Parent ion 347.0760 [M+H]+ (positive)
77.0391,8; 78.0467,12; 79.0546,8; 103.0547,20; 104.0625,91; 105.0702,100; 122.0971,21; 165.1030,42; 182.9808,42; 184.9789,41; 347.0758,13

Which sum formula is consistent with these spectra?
C17H19BrN2O
Formula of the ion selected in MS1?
C17H20BrN2O+
Annotated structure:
CC(NC(=O)NCCc1ccccc1)c1ccc(Br)cc1
Which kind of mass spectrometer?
Bruker timsTOF Pro 2
CE:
20/40/60 eV combined
CCS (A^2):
171.8
